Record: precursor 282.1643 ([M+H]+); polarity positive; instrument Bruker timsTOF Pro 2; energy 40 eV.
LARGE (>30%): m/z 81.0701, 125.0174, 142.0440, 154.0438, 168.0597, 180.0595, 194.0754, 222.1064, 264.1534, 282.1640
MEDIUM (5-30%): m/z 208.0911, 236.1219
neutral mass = 281.1562
precursor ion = C14H24N3OS+
fragments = 154.0438 C6H8N3S+; 125.0174 C5H5N2S+; 81.0701 C6H9+
formula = C14H23N3OS
rdbe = 5
groups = alcohol, aniline nitrogen, piperidine
smiles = CC(C)C1(CO)CCCN(c2nnc(C3CC3)s2)C1
